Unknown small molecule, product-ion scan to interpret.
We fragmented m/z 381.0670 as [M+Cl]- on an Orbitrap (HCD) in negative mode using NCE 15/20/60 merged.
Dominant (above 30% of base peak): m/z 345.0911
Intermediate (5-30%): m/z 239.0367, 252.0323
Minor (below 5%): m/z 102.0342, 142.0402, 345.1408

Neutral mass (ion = [M+Cl]-): 381.0670 - 34.9694 = 346.0976 Da.
5 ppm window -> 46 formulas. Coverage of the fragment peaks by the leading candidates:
C12H16ClF5N4 -2.2 ppm, 94%
C15H20F2N2OS2 -2.6 ppm, 96%
C20H15ClN4 -2.7 ppm, 98%
C17H18N2O4S -3.3 ppm, 96%
C15H12F2N6O2 -4.0 ppm, 98%
Tie-break: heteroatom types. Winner C20H15ClN4 (-2.7 ppm, RDBE 15); runner-up C15H12F2N6O2 needs more element kinds.
Taking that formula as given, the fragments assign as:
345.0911 C20H14ClN4-, loss of hydrogen chloride (ClH)
252.0323 C14H7ClN3-, loss of C6H8ClN
Substructure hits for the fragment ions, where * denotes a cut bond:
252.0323 *Nc1nc(-c2ccc(Cl)cc2)nc2ccccc12
The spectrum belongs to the C20H15ClN4 compound C(Nc1nc(-c2ccc(Cl)cc2)nc2ccccc12)c1cccnc1.
Some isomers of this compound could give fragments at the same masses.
